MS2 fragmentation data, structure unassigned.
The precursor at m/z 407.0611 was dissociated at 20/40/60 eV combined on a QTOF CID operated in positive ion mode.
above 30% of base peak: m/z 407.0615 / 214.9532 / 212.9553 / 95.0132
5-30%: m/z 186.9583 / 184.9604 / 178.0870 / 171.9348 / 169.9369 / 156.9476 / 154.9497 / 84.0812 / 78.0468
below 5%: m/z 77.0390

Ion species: [M+H]+
What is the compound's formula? C18H19BrN2O4
Structure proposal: COc1ccc(Br)c(C(=O)NC2CCN(C(=O)c3ccoc3)CC2)c1
Library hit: 2-bromo-N-[1-(furan-3-carbonyl)piperidin-4-yl]-5-methoxybenzamide
